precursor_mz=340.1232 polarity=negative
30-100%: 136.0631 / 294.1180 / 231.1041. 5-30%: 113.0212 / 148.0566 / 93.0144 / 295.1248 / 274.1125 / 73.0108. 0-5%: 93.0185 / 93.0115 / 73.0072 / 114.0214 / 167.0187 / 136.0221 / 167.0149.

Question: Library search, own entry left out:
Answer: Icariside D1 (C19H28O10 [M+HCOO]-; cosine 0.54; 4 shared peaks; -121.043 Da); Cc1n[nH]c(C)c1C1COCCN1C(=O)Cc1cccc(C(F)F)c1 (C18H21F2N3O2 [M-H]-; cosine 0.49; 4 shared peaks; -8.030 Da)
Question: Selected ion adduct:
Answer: [M+HCOO]-
Question: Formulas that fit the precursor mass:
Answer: C13H15F2N5O (+1.8 ppm), C13H23F2NS2 (+3.4 ppm), C11H20F2N3O2P (-3.8 ppm), C13H18FN5S (-5.8 ppm), C7H17F4N5O3 (-5.9 ppm); 20 CHNOPSFCl formulas within 10 ppm
Question: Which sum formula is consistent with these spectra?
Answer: C13H15F2N5O
Question: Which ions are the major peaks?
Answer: 294.1180 C13H14F2N5O-; 148.0566 C9H7FN-; 136.0631 C5H6N5-; 113.0212 C6H3F2-; 93.0144 C6H2F-
Question: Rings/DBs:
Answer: 8
Question: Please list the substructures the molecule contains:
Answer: urea; benzene ring; aryl fluoride
Question: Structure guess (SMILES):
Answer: CC(NC(=O)NCc1ncnn1C)c1ccc(F)cc1F
Question: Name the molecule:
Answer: 1-[1-(2,4-difluorophenyl)ethyl]-3-[(1-methyl-1H-1,2,4-triazol-5-yl)methyl]urea
Question: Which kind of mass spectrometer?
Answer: Bruker timsTOF Pro 2
Question: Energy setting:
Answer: 20/40/60 eV combined
Question: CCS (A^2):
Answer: 175.4
